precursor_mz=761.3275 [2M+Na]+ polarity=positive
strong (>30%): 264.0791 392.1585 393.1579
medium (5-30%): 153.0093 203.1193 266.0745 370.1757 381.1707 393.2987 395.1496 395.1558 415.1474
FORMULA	C20H23N3O4
SMILES	COc1c(C(=O)N2CC3(CCCCC3)C2c2ccccc2)[nH]c(=O)[nH]c1=O
INSTRUMENT	Bruker timsTOF Pro 2
COLLISION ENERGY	20/40/60 eV combined
CCS	287.6
